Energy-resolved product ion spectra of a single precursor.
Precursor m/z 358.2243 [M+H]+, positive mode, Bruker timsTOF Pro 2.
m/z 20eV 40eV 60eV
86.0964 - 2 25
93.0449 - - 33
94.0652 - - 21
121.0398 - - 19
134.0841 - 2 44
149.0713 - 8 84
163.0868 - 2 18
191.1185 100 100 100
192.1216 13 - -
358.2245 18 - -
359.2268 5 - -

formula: C19H27N5O2
smiles: c1c[nH]c(C2CC(OC)CN2C(=O)c2ccc(N(CC)CCC)nc2)n1
name: N-ethyl-5-[(4R)-2-(1H-imidazol-2-yl)-4-methoxypyrrolidine-1-carbonyl]-N-propylpyridin-2-amine
